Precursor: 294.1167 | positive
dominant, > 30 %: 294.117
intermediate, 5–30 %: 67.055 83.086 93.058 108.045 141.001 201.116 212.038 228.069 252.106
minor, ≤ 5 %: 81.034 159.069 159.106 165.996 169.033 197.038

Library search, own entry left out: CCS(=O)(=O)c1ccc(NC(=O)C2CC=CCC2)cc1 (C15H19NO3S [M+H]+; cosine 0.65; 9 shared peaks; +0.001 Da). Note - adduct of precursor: [M+H]+. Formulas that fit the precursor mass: C12H20FNO4S (-1.0 ppm), C15H19NO3S (+2.9 ppm), C11H19NO8 (-5.6 ppm), C10H20ClN5OS (+5.8 ppm), C8H19F3N3O3P (-7.5 ppm); 25 CHNOPSFCl formulas within 10 ppm. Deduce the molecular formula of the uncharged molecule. C15H19NO3S. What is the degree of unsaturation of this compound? 7. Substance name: 2-(cyclopent-2-en-1-yl)-N-[4-(ethanesulfonyl)phenyl]acetamide. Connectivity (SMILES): CCS(=O)(=O)c1ccc(NC(=O)CC2C=CCC2)cc1. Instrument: Bruker timsTOF Pro 2. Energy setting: stepped 20/40/60 eV. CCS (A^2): 175.2.
